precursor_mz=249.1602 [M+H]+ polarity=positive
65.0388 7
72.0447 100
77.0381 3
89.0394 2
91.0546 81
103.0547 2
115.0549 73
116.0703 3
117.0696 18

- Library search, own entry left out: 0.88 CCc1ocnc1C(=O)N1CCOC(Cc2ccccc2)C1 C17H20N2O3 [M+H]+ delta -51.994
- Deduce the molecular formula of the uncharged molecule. C14H20N2O2
- Assigned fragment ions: 117.0696 C9H9+, 115.0549 C9H7+, 91.0546 C7H7+, 72.0447 C3H6NO+, 65.0388 C5H5+
- Resolved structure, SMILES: CN(C)C(=O)N1CCOC(Cc2ccccc2)C1
- Instrument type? Bruker timsTOF Pro 2
- Which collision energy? 60 eV
- Collision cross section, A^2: 153.8
